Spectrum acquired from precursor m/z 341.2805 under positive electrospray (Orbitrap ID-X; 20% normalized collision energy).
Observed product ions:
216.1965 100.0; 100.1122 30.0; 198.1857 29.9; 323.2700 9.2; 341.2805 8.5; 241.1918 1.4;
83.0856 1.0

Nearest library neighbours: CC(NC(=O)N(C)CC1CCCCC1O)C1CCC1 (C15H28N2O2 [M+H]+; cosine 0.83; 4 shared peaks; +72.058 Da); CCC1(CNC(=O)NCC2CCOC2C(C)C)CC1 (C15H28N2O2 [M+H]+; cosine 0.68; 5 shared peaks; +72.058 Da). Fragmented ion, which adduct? [M+H]+. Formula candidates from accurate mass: C19H36N2O3 (+1.9 ppm). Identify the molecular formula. C19H36N2O3. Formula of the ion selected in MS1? C19H37N2O3+. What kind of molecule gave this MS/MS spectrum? Fatty Acyls / Fatty acids and conjugates. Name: CUDA. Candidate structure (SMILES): C(CCCCCCCC(=O)O)CCCNC(=O)NC1CCCCC1.
